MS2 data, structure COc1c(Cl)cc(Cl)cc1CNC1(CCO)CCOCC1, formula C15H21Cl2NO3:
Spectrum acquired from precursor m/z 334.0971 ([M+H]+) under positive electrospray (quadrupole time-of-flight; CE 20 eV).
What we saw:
81.0704 (9), 93.0703 (17), 99.0811 (11), 111.0808 (4), 188.9872 (81), 206.0136 (100), 218.0141 (2), 334.0976 (46)
CCS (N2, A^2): 174.5
